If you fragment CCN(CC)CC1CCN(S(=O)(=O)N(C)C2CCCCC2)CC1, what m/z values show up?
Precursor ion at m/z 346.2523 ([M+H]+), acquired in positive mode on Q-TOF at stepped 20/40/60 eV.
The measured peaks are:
```text
81.070;25 "C6H9+"
83.086;28 "C6H11+"
86.097;60 "C5H12N+"
93.996;31 "CH4NO2S+"
96.081;31 "C6H10N+"
97.089;25 "C6H11N+"
98.097;525 "C6H12N+"
114.092;20
123.023;25
191.086;1000
193.082;58
273.164;416 "C13H25N2O2S+"
275.162;31
346.253;815 "C17H36N3O2S+"
```
